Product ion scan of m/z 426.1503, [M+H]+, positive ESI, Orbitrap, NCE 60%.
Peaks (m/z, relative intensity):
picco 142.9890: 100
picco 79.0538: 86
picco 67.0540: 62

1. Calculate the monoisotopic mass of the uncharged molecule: 425.1428
2. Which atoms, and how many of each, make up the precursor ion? C21H29ClNO4S+
3. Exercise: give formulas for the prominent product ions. 79.0538 C6H7+, 67.0540 C5H7+
4. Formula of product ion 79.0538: C6H7+
5. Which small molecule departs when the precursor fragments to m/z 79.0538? C15H22ClNO4S
6. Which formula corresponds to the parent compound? C21H28ClNO4S
7. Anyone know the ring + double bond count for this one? 8
8. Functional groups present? sulfonamide, benzene ring, aryl chloride
9. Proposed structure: O=S(=O)(c1cc(Cl)ccc1OCC1CCC1)N1CC2(CCOCC2)C1C1CC1
